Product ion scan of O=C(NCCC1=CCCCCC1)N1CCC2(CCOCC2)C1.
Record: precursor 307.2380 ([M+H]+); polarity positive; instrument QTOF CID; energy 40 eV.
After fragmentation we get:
168.102(1.00) = C9H14NO2+ / 138.092(0.41) = C8H12NO+ / 150.092(0.13) = C9H12NO+ / 79.055(0.09) = C6H7+ / 81.071(0.08) = C6H9+
107.086(0.08) = C8H11+ / 96.082(0.05) = C6H10N+ / 105.070(0.03) = C8H9+ / 124.075(0.03) = C7H10NO+ / 121.066(0.03) = C8H9O+
112.077(0.03) = C6H10NO+ / 139.076(0.02) = C8H11O2+ / 91.056(0.02) = C7H7+ / 185.129(0.02) = C9H17N2O2+
